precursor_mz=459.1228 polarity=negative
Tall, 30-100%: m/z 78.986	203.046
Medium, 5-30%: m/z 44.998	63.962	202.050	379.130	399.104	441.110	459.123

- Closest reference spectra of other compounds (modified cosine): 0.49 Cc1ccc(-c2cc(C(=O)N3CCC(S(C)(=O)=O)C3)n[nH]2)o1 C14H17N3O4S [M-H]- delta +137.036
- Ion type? [M-H]-
- Formulas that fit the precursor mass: C22H24N2O7S (-0.8 ppm), C28H19F3O3 (+3.1 ppm), C11H25F4N6O5PS (+4.3 ppm); 172 CHNOPSFCl formulas within 5 ppm
- MolecularFormula: C22H24N2O7S
- Label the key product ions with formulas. 379.130 C21H19N2O5-; 203.046 C10H7N2O3-; 202.050 C11H8NO3-; 78.986 CH3O2S-; 63.962 O2S-
- Seeing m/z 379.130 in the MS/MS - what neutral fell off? CH4O2S
- State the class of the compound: Organoheterocyclic compounds > Isoindoles and derivatives > Isoindolines
- Contained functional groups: amide; imide; sulfone; methoxy; benzene ring
- Please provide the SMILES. CCOc1cc(C(CS(C)(=O)=O)N2C(=O)c3cccc(NC(C)=O)c3C2=O)ccc1OC
- Identify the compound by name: Apremilast
- Instrument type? Orbitrap ID-X
- Energy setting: NCE 30
